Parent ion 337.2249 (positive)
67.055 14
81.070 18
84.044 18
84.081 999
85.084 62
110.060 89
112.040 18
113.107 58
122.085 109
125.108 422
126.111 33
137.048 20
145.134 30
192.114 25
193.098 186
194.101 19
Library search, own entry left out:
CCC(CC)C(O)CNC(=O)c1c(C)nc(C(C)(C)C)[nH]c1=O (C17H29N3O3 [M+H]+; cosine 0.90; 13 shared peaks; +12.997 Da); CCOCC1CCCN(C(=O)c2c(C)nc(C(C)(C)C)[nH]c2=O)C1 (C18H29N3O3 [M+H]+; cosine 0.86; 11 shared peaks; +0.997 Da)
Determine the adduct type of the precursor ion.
[M+H]+
Possible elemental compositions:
C17H28N4O3 (+4.4 ppm), C15H30F2N4S (+5.1 ppm), C22H28N2O (-7.6 ppm); 18 CHNOPSFCl formulas within 10 ppm
Deduce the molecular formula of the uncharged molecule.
C17H28N4O3
Fragment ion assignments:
193.098 C10H13N2O2+, 125.108 C7H13N2+, 122.085 C7H10N2+, 110.060 C6H8NO+, 84.081 C5H10N+
Which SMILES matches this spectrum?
COCCN1CCN(C(=O)c2c(C)nc(C(C)(C)C)[nH]c2=O)CC1
Instrument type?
Bruker timsTOF Pro 2
CE:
60 eV
CCS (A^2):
185.0
